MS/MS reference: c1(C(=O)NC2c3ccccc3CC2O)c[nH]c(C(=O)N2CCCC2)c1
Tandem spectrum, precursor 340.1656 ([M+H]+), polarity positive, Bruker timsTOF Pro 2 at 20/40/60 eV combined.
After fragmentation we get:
|mz|RA|annotation|
|---|---|---|
|323.140|7|C19H19N2O3+|
|208.109|40|C10H14N3O2+|
|191.083|100|C10H11N2O2+|
|137.035|5|C6H5N2O2+|
|133.066|11|C9H9O+|
|120.009|77|C6H2NO2+|
|105.071|4|C8H9+|
|98.061|4|C5H8NO+|
